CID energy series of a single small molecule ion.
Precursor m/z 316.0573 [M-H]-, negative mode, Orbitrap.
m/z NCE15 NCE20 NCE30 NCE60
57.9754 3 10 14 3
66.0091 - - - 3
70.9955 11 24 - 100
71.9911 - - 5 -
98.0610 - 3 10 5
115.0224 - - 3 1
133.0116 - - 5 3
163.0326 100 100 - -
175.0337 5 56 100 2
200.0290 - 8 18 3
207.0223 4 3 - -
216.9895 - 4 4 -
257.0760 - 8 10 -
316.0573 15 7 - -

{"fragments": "200.0290 C10H6N3S-; 175.0337 C9H7N2S-; 163.0326 C8H7N2S-", "formula": "C15H15N3OS2", "smiles": "Cc1nc(-n2cccc2)sc1C(=O)NCCc1ccsc1"}
